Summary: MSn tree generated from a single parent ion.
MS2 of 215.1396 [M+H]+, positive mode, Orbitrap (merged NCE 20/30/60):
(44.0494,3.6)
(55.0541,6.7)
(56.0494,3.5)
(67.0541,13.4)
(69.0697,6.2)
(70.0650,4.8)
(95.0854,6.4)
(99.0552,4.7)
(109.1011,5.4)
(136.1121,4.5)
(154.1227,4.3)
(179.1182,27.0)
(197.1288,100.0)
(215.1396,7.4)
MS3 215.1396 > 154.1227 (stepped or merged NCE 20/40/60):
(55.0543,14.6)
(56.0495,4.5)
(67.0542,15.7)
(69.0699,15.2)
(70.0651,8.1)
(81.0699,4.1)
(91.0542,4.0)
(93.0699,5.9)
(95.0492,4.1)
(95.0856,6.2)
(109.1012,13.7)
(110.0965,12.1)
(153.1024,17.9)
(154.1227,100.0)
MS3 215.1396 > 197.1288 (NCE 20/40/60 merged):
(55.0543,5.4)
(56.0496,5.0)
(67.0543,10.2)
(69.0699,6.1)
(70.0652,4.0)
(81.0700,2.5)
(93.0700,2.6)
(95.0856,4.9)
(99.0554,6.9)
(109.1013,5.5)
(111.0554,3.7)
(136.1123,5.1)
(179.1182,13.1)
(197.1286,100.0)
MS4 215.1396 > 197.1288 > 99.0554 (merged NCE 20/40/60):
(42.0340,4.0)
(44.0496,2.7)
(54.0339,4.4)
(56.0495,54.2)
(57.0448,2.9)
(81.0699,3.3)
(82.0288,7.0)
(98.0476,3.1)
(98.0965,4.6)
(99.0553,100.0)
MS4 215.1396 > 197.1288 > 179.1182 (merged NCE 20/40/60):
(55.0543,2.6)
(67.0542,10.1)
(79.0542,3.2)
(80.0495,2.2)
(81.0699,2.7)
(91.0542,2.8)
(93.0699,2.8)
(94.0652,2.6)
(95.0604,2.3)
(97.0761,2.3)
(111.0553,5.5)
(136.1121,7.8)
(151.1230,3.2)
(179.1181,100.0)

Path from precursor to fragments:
C10H19N2O3+ -(CH3NO2)-> C9H16NO+
C10H19N2O3+ -(H2O)-> C10H17N2O2+ -(C6H10O)-> C4H7N2O+
C10H19N2O3+ -(H2O)-> C10H17N2O2+ -(H2O)-> C10H15N2O+
{"formula": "C10H18N2O3", "smiles": "CC1NC(=O)NC1CCCCCC(=O)O", "name": "d-Desthiobiotin"}
